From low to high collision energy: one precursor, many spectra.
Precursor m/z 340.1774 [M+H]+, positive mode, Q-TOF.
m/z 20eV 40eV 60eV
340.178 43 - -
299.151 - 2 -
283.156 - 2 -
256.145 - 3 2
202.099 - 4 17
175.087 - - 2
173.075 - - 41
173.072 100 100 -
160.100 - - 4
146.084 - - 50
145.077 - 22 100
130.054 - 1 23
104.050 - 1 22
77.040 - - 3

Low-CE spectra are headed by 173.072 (C10H9N2O+); high-CE spectra are headed by 145.077 (C9H9N2+).
formula: C18H21N5O2
smiles: Cc1noc(C2CCN(C(=O)c3ccc4c(c3)nc(C)n4C)CC2)n1
